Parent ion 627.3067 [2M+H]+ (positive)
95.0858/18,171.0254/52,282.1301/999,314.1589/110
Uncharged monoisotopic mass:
313.1489
Formula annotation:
C16H21F2NO3
Canonical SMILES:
COC1(C)CCCN(C(=O)c2cccc(OC(F)F)c2)CC1
Instrument:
Bruker timsTOF Pro 2
Energy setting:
40 eV
Collision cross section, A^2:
240.3
